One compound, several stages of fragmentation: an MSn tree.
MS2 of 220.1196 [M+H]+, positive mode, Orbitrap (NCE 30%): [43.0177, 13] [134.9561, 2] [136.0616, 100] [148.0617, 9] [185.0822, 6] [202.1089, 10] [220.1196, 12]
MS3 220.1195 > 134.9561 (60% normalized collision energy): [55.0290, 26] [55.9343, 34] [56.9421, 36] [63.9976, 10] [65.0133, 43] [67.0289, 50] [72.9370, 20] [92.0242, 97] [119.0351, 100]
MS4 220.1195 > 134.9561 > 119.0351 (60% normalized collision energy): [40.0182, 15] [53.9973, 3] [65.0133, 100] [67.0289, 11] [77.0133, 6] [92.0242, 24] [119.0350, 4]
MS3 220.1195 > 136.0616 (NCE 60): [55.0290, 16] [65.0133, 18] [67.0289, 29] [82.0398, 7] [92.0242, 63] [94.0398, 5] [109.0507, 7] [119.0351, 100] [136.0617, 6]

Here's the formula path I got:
C10H14N5O+ -(C5H8O)-> C5H6N5+
FORMULA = C10H13N5O
CLASS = Organoheterocyclic compounds / Imidazopyrimidines
NAME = trans-Zeatin
SMILES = CC(=CCNc1ncnc2nc[nH]c12)CO
REPORTED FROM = Zea mays, Solanum lycopersicum, Arabidopsis thaliana, among others
